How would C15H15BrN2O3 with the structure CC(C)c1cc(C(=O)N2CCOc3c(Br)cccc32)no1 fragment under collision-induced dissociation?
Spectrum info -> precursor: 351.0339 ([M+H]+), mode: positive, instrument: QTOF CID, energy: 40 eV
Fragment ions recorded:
strong (>30%): 138.055 [C7H8NO2+]
medium (5-30%): 229.061 [C12H9N2O3+] 239.966 [C9H7BrNO2+] 212.978 [C8H8BrNO+] 162.055 [C9H8NO2+] 173.071 201.066 [C11H9N2O2+] 134.060 [C8H8NO+] 211.971 [C8H7BrNO+] 133.053 [C8H7NO+] 105.058 [C7H7N+]
Ion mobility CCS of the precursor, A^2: 170.5
